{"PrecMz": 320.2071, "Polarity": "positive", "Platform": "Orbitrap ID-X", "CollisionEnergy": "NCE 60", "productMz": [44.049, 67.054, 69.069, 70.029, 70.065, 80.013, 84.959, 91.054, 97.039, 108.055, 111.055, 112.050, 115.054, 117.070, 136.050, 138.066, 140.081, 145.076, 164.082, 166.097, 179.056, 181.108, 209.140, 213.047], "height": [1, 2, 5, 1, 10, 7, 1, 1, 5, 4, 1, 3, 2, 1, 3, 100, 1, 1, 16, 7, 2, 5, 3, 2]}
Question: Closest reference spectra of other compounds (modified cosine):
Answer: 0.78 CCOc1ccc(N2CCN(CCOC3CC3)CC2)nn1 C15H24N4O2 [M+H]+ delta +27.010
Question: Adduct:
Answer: [M+H]+
Question: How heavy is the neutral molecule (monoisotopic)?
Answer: 319.2008
Question: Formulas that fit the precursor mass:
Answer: C11H26ClN9 (-0.5 ppm), C11H25F4N5O (+0.9 ppm), C15H29NO6 (+1.1 ppm), C16H33NOS2 (-1.7 ppm), C16H25N5O2 (-3.1 ppm); 6 CHNOPSFCl formulas within 5 ppm
Question: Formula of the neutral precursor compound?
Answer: C16H25N5O2
Question: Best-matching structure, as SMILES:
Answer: C1CN(C(=O)NC2CCCC2)CCN1c1ccc(OCC)nn1
